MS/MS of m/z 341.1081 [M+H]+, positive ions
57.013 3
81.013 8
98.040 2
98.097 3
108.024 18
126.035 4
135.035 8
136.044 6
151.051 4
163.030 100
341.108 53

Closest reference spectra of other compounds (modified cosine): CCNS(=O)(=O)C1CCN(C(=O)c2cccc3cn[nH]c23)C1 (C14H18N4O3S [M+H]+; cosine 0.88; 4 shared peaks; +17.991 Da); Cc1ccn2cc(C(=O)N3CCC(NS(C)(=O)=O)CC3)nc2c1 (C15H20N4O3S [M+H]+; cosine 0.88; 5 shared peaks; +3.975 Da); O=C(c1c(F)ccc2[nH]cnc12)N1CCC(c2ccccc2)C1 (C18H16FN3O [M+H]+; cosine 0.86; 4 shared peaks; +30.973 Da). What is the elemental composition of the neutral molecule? C14H17FN4O3S. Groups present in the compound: amide; sulfonamide; benzene ring; piperidine; imidazole; aryl fluoride. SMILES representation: NS(=O)(=O)CC1CCCN(C(=O)c2cc3nc[nH]c3cc2F)C1. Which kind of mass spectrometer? Orbitrap ID-X, MSn scans merged into one pseudo-MS2. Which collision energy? NCE 15/20/30/40/60 merged.
